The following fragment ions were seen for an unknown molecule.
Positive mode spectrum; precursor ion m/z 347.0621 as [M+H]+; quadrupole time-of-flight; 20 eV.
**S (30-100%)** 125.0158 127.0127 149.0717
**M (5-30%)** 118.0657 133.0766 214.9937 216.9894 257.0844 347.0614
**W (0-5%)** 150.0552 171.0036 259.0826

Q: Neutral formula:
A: C17H15ClN2O2S
Q: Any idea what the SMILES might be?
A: Cc1ccccc1-c1noc(CS(=O)Cc2cccc(Cl)c2)n1
